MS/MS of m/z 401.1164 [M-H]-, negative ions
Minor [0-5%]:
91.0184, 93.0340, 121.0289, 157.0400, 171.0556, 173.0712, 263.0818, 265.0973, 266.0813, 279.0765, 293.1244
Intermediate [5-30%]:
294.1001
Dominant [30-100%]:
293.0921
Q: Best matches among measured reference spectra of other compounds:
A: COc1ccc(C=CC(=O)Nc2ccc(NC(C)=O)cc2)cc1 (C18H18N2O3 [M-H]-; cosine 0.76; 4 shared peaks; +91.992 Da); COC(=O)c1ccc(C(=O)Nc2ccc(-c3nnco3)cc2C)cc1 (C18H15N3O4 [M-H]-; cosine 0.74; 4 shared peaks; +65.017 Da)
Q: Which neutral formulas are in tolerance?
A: C13H17ClF2N10O (-1.6 ppm), C12H21ClF2N6O5 (+1.7 ppm), C20H22N2O5S (-3.1 ppm), C10H17F3N8O6 (+3.4 ppm); 90 CHNOPSFCl formulas within 5 ppm
Q: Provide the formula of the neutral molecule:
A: C20H22N2O5S
Q: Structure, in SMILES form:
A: C1CCN(S(=O)(=O)CCC)c2cc(NC(=O)c3ccc4c(c3)OCO4)ccc21
Q: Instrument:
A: Orbitrap ID-X
Q: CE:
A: 60% (normalized)
